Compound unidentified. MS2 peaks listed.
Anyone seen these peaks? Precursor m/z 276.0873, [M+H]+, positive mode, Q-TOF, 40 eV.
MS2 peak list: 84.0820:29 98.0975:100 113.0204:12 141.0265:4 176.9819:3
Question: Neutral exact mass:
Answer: 275.0792
Question: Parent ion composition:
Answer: C12H16F2NO2S+
Question: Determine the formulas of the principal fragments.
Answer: 113.0204 C6H3F2+; 98.0975 C6H12N+; 84.0820 C5H10N+
Question: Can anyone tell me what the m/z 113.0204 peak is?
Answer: C6H3F2+
Question: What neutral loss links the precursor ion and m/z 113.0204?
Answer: C6H13NO2S
Question: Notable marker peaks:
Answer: 84.0820 = tetrahydropyridinium (piperidine type)
Question: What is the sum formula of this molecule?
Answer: C12H15F2NO2S
Question: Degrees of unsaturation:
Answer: 5
Question: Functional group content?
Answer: sulfonamide; benzene ring; piperidine; aryl fluoride
Question: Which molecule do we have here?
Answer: 1-(3,4-difluorobenzenesulfonyl)-4-methylpiperidine
Question: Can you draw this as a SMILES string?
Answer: C1CN(S(=O)(=O)c2ccc(F)c(F)c2)CCC1C
